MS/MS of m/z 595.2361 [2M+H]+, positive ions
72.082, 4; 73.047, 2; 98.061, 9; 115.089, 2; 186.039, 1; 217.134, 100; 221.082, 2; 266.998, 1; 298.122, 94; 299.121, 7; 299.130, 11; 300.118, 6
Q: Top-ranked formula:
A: C13H19N3O3S
Q: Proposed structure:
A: NS(=O)(=O)Cc1ccc(CNC(=O)N2CCCC2)cc1
Q: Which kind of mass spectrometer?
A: Bruker timsTOF Pro 2
Q: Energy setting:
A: 40 eV
Q: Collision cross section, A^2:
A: 223.5
